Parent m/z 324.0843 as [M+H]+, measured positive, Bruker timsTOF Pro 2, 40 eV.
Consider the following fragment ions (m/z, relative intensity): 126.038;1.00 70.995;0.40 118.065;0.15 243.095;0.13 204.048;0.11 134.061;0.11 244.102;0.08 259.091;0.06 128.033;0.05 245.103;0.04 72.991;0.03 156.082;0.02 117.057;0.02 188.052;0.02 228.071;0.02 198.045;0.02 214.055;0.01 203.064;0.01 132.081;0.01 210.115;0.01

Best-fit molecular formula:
C14H17N3O2S2
Structure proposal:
c1sc(CC)nc1CN1CCc2cc(S(N)(=O)=O)ccc21
